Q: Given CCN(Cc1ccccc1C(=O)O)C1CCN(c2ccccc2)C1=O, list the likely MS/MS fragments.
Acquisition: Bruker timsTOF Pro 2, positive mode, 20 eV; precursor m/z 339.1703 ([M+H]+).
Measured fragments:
- MAJOR (>30%): 162.0918 [C10H12NO+]; 321.1605 [C20H21N2O2+]; 339.1710 [C20H23N2O3+]
- MODERATE (5-30%): 72.0816 [C4H10N+]; 135.0447 [C8H7O2+]; 160.0763 [C10H10NO+]; 205.1341 [C12H17N2O+]; 206.1205; 293.1293 [C18H17N2O2+]
- MINOR (<5%): 106.0659 [C7H8N+]
Ion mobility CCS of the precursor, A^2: 179.9
